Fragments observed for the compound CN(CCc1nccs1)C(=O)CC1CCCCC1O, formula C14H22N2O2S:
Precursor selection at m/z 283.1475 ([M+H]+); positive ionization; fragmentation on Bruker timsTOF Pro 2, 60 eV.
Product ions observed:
mzs: [67.0542, 77.0386, 79.0543, 81.0700, 91.0547, 93.0705, 95.0857, 100.0218, 112.0217]
intensities: [14, 14, 39, 49, 3, 5, 22, 100, 87]
annotation: ["C5H7+", "C6H5+", "C6H7+", "C6H9+", "C7H7+", "C7H9+", "C7H11+", "C4H6NS+", "C5H6NS+"]
CCS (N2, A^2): 162.8
